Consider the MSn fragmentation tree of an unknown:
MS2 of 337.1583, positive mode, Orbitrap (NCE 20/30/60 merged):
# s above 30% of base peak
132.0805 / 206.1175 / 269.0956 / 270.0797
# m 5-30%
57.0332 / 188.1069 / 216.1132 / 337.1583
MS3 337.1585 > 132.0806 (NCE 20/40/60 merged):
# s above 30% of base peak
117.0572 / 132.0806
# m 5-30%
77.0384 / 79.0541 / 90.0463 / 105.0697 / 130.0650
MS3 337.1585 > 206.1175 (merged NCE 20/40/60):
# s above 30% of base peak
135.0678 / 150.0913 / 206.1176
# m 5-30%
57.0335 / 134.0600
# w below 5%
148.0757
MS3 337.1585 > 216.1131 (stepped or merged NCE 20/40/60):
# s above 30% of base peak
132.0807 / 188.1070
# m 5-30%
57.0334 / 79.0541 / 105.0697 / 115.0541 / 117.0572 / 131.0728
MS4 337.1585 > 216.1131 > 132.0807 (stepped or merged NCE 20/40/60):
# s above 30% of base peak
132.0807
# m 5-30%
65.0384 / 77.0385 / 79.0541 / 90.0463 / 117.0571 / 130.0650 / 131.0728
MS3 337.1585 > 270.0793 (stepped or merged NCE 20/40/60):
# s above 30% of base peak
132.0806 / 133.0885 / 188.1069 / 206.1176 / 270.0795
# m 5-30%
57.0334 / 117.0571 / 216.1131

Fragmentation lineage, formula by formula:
C17H25N2O3S+ -(C8H15NO3S)-> C9H10N+
{"adduct": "[M+H]+", "formula": "C17H24N2O3S", "smiles": "CCC(=O)N1CCc2cc(C)c(S(=O)(=O)NC3CCCC3)cc21", "name": "N-CYCLOPENTYL-5-METHYL-1-PROPANOYL-2,3-DIHYDRO-1H-INDOLE-6-SULFONAMIDE"}
